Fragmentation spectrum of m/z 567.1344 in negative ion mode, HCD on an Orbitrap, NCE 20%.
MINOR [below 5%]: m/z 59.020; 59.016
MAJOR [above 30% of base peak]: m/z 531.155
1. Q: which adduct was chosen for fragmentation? [M+Cl]-
2. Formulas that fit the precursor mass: C27H27F3N2O4S (+1.2 ppm), C25H38ClO4PS2 (+2.3 ppm), C22H22F2N8O6 (+3.7 ppm), C21H36Cl2FN2O6P (-4.1 ppm); 283 CHNOPSFCl formulas within 5 ppm
3. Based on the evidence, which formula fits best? C27H27F3N2O4S
4. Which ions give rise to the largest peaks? 531.155 C27H26F3N2O4S-
5. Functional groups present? alcohol; aniline nitrogen; sulfonamide; benzene ring; trifluoromethyl
6. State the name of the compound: SMAP-2
7. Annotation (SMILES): O=S(=O)(NC1CCCC(N2c3ccccc3CCc3ccccc32)C1O)c1ccc(OC(F)(F)F)cc1
